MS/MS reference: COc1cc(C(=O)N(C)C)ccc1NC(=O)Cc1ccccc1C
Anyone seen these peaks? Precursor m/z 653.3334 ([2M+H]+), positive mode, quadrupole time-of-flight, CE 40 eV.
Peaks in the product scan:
dominant [> 30 %]:
327.1710 [C19H23N2O3+]
intermediate [5–30 %]:
195.1136 [C10H15N2O2+] 282.1133 [C17H16NO3+]
minor [≤ 5 %]:
72.0447 [C3H6NO+]
